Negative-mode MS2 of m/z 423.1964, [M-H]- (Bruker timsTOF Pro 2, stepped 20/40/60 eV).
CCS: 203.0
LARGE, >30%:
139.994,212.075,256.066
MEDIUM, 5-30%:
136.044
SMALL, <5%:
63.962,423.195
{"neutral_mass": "424.2032", "candidate_formulas": "C21H32N2O5S (+1.1 ppm), C11H30F2N8O5S (+2.1 ppm), C21H39Cl2O2P (-6.6 ppm); 121 CHNOPSFCl formulas within 10 ppm", "formula": "C21H32N2O5S", "fragments": "256.066 C11H14NO4S-, 212.075 C10H14NO2S-, 139.994 C6H4O2S-, 136.044 C4H10NO2S-", "smiles": "CCN(CC)S(=O)(=O)c1ccc(C(=O)OCC(=O)NC2CCCC(C)C2C)cc1"}
